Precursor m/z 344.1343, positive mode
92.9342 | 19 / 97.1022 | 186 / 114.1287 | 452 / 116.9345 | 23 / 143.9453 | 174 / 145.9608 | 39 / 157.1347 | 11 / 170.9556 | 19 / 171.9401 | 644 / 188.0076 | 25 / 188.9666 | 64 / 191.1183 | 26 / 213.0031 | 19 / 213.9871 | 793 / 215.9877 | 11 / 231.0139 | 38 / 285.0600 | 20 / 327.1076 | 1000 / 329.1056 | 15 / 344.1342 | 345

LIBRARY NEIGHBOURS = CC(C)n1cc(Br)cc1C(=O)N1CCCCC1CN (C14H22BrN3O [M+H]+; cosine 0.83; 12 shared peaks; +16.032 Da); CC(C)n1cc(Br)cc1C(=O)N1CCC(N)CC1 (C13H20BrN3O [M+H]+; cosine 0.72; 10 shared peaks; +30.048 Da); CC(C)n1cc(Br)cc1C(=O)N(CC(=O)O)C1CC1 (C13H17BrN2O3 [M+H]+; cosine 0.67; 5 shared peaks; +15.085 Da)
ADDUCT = [M+H]+
FORMULA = C15H26BrN3O
GROUPS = amide; primary amine; aryl bromide
SMILES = Brc1cc(C(=O)NC(C)(CN)CC(C)C)n(C(C)C)c1
INSTRUMENT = Bruker timsTOF Pro 2
COLLISION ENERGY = stepped 20/40/60 eV
CCS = 183.0
